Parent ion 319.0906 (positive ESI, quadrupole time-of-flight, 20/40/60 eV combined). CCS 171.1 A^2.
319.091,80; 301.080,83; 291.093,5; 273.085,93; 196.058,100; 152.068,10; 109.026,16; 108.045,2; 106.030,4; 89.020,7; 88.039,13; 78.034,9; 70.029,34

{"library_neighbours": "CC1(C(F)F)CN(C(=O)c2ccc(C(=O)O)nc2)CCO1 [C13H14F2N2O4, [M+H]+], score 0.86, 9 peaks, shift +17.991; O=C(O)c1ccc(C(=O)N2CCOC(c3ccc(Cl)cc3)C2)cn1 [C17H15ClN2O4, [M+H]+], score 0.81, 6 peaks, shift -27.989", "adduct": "[M+H]+", "candidate_formulas": "C13H13F3N2O4 (+1.8 ppm), C14H9F3N6 (-2.4 ppm), C9H12F2N8OS (+3.3 ppm), C13H19ClN2O3S (+8.9 ppm), C11H21ClF2N2S2 (+9.6 ppm); 73 CHNOPSFCl formulas within 10 ppm", "formula": "C13H13F3N2O4", "fragments": "301.080 C13H12F3N2O3+, 273.085 C12H12F3N2O2+, 196.058 C7H9F3NO2+, 152.068 C6H9F3N+, 109.026 C4H4F3+, 88.039 C3H6NO2+, 78.034 C5H4N+, 70.029 C3H4NO+", "neutral_losses": "H2O (water) to 301.080; CH2O2 (formic acid (or H2O + CO)) to 273.085", "smiles": "CC1C(C(F)(F)F)OCCN1C(=O)c1ccc(C(=O)O)nc1"}
